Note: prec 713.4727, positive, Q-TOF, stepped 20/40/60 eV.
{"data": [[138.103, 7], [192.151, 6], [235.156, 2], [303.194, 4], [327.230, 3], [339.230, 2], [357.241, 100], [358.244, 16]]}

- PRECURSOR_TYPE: [2M+H]+
- Deduce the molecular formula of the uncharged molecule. C19H28N6O
- Precursor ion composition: C38H57N12O2+
- Ring/double-bond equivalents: 9
- Report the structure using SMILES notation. C1CC(NCc2nnc3n2CCCCC3)C(c2ccnn2CC2CC2)O1
